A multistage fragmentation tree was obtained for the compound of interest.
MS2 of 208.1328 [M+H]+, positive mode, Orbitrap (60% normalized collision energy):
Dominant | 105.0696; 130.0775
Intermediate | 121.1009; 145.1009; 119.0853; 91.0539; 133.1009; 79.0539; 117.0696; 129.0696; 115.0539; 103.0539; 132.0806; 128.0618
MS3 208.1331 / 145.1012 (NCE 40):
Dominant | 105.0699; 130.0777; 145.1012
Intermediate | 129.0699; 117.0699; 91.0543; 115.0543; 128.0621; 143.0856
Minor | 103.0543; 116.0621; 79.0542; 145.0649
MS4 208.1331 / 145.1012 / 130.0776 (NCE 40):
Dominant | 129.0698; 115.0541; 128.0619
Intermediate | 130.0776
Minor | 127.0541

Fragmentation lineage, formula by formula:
C12H18NO2+, minus CH5NO2 gives C11H13+, minus CH3 gives C10H10+
MolecularFormula:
C12H17NO2
Into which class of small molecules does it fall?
Carboxylic acids and derivatives
Assigned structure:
Cc1cc(C)c(CC(N)C(=O)O)c(C)c1
Putative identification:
2-Amino-3-(2,4,6-trimethylphenyl)propanoic acid
Reported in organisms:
Mus musculus
